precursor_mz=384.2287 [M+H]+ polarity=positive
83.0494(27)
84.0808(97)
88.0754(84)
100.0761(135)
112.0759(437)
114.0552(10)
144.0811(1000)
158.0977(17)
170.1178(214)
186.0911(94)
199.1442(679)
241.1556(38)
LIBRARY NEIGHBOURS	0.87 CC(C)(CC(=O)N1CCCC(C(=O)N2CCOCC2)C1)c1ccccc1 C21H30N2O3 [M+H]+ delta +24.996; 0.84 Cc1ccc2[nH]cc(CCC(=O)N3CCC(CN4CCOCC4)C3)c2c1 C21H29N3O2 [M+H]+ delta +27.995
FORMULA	C22H29N3O3
GROUPS	amide; benzene ring; indole; morpholine; pyrrolidine
SMILES	Cc1ccc2[nH]cc(CCC(=O)N3CC(C)C(C(=O)N4CCOCC4)C3)c2c1
INSTRUMENT	Bruker timsTOF Pro 2
COLLISION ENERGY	40 eV
CCS	197.3
